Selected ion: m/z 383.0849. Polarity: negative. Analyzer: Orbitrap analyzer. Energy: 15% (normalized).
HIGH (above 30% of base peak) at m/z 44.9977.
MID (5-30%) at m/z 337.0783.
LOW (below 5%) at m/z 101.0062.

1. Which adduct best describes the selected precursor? [M+HCOO]-
2. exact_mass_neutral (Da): 338.0856
3. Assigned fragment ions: 337.0783 C16H18ClN2O2S-
4. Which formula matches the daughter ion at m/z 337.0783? C16H18ClN2O2S-
5. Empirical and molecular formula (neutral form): C16H19ClN2O2S
6. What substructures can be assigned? amide; thioether; benzene ring; aryl chloride
7. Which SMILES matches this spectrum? CC(C)(C)NC(=O)CSCc1cc(-c2ccc(Cl)cc2)no1
